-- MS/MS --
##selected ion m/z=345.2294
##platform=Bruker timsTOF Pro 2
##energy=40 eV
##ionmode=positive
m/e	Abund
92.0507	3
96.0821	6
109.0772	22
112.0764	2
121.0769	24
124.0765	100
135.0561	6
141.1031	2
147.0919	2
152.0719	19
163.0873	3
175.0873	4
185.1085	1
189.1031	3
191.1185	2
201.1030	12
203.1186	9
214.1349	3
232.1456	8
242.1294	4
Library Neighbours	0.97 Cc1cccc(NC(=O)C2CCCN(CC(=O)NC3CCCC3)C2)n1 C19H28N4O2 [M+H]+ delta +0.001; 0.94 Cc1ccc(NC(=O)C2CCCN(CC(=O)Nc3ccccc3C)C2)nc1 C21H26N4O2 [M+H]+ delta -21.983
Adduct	[M+H]+
Candidate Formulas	C19H28N4O2 (+2.6 ppm), C18H33ClN2O2 (-2.7 ppm), C9H26F2N10O2 (+3.8 ppm), C16H32ClF3N2 (+4.4 ppm), C12H25FN10O (+7.1 ppm); 22 CHNOPSFCl formulas within 10 ppm
Formula	C19H28N4O2
Smiles	Cc1cccc(NC(=O)C2CCCN(CC(=O)NC(C)C3CC3)C2)n1
Name	1-{[(1-cyclopropylethyl)carbamoyl]methyl}-N-(6-methylpyridin-2-yl)piperidine-3-carboxamide
